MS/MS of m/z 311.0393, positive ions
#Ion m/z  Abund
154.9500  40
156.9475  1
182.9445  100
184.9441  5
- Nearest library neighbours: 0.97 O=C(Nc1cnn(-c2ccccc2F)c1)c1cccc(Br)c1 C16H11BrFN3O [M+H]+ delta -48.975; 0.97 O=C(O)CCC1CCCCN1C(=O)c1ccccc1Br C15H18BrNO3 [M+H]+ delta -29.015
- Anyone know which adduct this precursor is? [M+H]+
- Monoisotopic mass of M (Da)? 310.0317
- Molecular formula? C13H15BrN2O2
- Write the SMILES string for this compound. CC1CN(C(=O)c2ccc(Br)cc2)CC1C(N)=O
- Which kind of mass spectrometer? Bruker timsTOF Pro 2
- CE: 40 eV
- Collision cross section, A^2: 161.8
